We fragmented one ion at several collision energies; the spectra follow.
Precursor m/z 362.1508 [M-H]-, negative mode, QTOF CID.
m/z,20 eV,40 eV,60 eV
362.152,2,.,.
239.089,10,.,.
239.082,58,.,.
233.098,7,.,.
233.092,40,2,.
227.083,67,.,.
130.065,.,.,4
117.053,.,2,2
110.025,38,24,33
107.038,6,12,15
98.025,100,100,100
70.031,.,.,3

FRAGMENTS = 239.082 C14H11N2O2-; 233.092 C12H13N2O3-; 227.083 C13H11N2O2-; 110.025 C5H4NO2-; 107.038 C6H5NO-; 98.025 C4H4NO2-
FORMULA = C21H21N3O3
SMILES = COc1ccccc1N1CC(C(=O)NCc2cc3ccccc3[nH]2)CC1=O
